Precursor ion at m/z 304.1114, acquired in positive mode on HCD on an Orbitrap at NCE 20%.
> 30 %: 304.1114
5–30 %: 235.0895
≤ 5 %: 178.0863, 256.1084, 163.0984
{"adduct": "[M+H]+", "formula": "C15H17N3O2S", "fragments": "256.1084 C14H14N3O2+; 178.0863 C10H12NO2+", "groups": "aniline nitrogen; thioether; benzene ring; morpholine; pyrimidine", "smiles": "CSc1nccc(Oc2ccc(N3CCOCC3)cc2)n1"}
